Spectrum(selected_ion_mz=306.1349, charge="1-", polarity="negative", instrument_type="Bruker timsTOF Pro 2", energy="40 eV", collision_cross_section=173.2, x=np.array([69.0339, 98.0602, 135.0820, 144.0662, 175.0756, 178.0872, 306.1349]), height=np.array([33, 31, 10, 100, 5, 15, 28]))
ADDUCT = [M-H]-
FORMULA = C16H21NO5
SMILES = COc1cccc(C(C)C(=O)N2CCC(O)(C(=O)O)CC2)c1
NAME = 4-hydroxy-1-[2-(3-methoxyphenyl)propanoyl]piperidine-4-carboxylic acid
